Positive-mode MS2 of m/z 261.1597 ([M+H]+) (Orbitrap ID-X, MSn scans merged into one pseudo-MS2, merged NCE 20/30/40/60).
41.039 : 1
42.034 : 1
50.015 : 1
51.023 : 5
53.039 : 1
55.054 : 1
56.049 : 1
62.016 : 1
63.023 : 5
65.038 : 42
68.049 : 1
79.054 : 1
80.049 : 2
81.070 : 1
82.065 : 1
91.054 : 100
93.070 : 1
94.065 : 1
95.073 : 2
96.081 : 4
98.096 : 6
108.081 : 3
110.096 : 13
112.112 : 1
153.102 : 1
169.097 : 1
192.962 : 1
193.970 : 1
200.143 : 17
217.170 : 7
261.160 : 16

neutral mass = 260.1525
candidate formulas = C15H20N2O2 (-0.2 ppm), C8H20N8S (-2.8 ppm), C10H21ClN6 (+3.1 ppm), C10H20F4N2O (+4.8 ppm); 5 CHNOPSFCl formulas within 5 ppm
formula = C15H20N2O2
fragments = 217.170 C14H21N2+; 200.143 C14H18N+; 110.096 C7H12N+; 98.096 C6H12N+; 91.054 C7H7+; 65.038 C5H5+; 63.023 C5H3+; 51.023 C4H3+
diagnostic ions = 91.054 = benzyl/tropylium
rdbe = 7
smiles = CC1CN(C(=O)OCc2ccccc2)C12CCNC2
